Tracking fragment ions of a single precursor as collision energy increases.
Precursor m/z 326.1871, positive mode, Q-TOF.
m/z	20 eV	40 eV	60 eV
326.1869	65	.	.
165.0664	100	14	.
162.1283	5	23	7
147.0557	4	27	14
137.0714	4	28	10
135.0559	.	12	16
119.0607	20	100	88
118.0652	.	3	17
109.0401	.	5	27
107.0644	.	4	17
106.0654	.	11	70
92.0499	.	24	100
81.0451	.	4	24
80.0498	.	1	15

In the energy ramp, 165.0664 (C8H9N2O2+) starts as the base peak and 92.0499 (C6H6N+) ends as it.
Adduct	[M+H]+
Fragments	165.0664 C8H9N2O2+; 162.1283 C11H16N+; 147.0557 C8H7N2O+; 137.0714 C7H9N2O+; 135.0559 C7H7N2O+; 119.0607 C7H7N2+; 118.0652 C8H8N+; 109.0401 C5H5N2O+
Formula	C19H23N3O2
Smiles	CC(C)C1CN(C(=O)c2c[nH]nc2C2CCOC2)c2ccccc21
Name	1-[3-(oxolan-3-yl)-1H-pyrazole-4-carbonyl]-3-(propan-2-yl)-2,3-dihydro-1H-indole
